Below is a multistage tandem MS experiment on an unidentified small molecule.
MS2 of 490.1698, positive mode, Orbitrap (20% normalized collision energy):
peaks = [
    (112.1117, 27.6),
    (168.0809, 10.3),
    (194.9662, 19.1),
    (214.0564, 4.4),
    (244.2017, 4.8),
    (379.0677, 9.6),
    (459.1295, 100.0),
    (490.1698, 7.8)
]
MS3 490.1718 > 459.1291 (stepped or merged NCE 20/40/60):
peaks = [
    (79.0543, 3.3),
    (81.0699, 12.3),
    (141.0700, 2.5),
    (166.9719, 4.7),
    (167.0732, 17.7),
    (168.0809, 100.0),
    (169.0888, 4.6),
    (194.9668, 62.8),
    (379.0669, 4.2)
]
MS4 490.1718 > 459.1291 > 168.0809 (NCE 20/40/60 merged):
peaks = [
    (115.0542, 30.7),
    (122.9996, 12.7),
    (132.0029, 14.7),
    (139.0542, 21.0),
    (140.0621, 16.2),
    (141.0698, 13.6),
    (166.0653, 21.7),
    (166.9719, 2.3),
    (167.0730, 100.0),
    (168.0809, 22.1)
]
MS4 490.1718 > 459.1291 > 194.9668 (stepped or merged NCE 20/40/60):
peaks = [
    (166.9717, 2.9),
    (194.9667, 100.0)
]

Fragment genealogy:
C28H29ClN3OS+ -(CH5N)-> C27H24ClN2OS+ -(C15H14ClNOS)-> C12H10N+
C28H29ClN3OS+ -(CH5N)-> C27H24ClN2OS+ -(C18H20N2)-> C9H4ClOS+
Q: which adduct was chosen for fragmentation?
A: [M+H]+
Q: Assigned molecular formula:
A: C28H28ClN3OS
Q: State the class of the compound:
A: Phenylpyridines
Q: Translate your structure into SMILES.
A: c1(Cl)c(C(=O)N(Cc2cccc(-c3ccncc3)c2)C2CCC(NC)CC2)sc2ccccc12
